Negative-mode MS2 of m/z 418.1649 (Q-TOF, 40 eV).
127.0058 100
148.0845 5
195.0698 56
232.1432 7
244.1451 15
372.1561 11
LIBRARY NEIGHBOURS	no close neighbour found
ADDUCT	[M+HCOO]-
CANDIDATE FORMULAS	C19H24ClN5O (-0.6 ppm), C9H21F6N7O2 (+1.6 ppm), C12H29ClN5O4P (+5.7 ppm), C17H25F2N3O2S (+8.4 ppm), C15H27F3NO4P (+10.0 ppm); 73 CHNOPSFCl formulas within 10 ppm
FORMULA	C19H24ClN5O
NEUTRAL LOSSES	CH2O2 (formic acid from the adduct) to 372.1561
SMILES	Cn1cc2c(n1)CCCC2NC(=O)C1CCN(c2ccc(Cl)cn2)CC1
